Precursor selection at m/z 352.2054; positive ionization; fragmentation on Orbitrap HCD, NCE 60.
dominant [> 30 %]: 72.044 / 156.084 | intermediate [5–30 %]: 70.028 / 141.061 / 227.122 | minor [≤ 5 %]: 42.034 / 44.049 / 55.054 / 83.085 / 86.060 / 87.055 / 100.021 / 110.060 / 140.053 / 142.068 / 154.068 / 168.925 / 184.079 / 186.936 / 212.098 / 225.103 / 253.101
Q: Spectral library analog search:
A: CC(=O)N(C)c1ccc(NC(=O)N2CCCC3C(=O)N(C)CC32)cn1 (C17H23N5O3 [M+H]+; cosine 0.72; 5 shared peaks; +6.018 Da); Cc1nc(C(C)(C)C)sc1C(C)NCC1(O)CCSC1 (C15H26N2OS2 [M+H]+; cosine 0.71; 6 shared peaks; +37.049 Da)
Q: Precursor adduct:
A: [M+H]+
Q: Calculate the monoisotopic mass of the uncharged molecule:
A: 351.1980
Q: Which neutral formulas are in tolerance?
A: C18H29N3O2S (+0.2 ppm), C13H24F3N7O (-3.8 ppm), C23H26FNO (-4.9 ppm); 18 CHNOPSFCl formulas within 5 ppm
Q: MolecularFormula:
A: C18H29N3O2S
Q: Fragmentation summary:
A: 227.122 C11H19N2OS+, 156.084 C8H14NS+, 141.061 C7H11NS+, 72.044 C3H6NO+, 70.028 C3H4NO+
Q: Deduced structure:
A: CC(C)(C)c1csc(C2CN(C(=O)NC3CCCCC3)CCO2)n1
